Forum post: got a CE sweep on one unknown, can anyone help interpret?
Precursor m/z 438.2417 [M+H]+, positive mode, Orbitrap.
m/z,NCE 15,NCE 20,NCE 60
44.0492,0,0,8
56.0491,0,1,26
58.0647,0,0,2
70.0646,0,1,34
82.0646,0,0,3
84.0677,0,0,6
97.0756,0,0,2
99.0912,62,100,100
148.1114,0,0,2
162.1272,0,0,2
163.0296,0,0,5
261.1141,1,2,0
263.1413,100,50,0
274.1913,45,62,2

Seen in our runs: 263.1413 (C12H16FN6+) tops the low-energy scan, 99.0912 (C5H11N2+) tops the high-energy scan.
Q: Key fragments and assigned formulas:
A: 274.1913 C16H24N3O+, 263.1413 C12H16FN6+, 99.0912 C5H11N2+, 70.0646 C4H8N+, 56.0491 C3H6N+
Q: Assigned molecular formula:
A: C23H28FN7O
Q: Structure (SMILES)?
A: n1(-c2ccc(F)cc2)nnnc1CN1CCN(C(=O)Nc2ccc(C(C)(C)C)cc2)CC1
